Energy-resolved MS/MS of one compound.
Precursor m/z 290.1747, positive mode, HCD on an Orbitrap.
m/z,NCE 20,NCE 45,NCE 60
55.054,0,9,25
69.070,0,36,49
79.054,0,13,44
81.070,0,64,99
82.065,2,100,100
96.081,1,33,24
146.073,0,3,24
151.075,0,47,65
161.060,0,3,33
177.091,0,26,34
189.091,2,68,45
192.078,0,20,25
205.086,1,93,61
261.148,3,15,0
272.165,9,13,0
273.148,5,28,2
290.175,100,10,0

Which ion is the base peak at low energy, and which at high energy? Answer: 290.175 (C17H24NO3+) and 82.065 (C5H8N+), respectively.
Question: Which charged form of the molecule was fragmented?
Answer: [M+H]+
Question: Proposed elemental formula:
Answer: C17H23NO3
Question: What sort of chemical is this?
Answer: Benzenoids > Indanes > Indanones
Question: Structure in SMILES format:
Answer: COc1cc2c(cc1OC)C(=O)C(CC1CCNCC1)C2
